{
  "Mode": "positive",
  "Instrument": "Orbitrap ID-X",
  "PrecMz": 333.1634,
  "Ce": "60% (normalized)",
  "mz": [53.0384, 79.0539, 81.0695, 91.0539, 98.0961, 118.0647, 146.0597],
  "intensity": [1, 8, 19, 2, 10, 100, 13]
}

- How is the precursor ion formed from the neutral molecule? [M+H]+
- Neutral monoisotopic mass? 332.1558
- Chemical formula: C18H24N2O2S
- Inferred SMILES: CCSC1CCCCN(C(=O)CN2C(=O)Cc3ccccc32)C1
